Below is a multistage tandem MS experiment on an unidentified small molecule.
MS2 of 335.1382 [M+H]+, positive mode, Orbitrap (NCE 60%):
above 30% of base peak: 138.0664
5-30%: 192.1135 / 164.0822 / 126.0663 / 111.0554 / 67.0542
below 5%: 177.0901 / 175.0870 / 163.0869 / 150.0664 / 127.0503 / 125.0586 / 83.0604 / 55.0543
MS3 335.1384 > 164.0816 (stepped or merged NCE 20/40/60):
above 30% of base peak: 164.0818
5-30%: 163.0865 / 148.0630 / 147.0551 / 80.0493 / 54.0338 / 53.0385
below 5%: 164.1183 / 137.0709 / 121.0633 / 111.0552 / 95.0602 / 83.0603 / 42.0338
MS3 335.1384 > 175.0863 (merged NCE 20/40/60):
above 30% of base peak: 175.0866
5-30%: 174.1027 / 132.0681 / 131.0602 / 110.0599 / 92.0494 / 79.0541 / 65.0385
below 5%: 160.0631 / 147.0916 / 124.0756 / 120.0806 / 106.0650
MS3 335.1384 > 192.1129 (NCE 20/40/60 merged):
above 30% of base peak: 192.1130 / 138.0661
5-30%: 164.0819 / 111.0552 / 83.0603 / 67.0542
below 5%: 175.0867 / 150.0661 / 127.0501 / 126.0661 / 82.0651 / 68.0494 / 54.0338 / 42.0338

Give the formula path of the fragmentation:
C15H20ClN6O+ -(C7H10ClN3)-> C8H10N3O+
C15H20ClN6O+ -(C5H9ClN4)-> C10H11N2O+
C15H20ClN6O+ -(C5H6ClN3)-> C10H14N3O+
1. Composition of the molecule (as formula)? C15H19ClN6O
2. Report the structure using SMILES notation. c1(=O)c(N2CCC(N(C)c3ncc(Cl)cn3)CC2)nccn1C
